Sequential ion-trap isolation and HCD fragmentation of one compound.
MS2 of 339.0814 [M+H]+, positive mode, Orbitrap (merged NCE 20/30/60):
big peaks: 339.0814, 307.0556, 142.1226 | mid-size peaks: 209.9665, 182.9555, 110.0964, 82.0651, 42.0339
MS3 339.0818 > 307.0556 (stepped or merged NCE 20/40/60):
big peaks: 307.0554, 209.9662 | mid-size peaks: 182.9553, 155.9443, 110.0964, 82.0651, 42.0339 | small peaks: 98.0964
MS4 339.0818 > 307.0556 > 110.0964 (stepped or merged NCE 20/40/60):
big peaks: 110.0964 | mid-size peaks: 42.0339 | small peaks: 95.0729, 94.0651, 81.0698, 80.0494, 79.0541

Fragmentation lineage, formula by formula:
C14H20BrN4O+ -(CH4O)-> C13H16BrN4+ -(C6H4BrN3)-> C7H12N+
State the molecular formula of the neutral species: C14H19BrN4O
Report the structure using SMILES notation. COCC1(CNc2ncc(Br)cc2C#N)CCNCC1
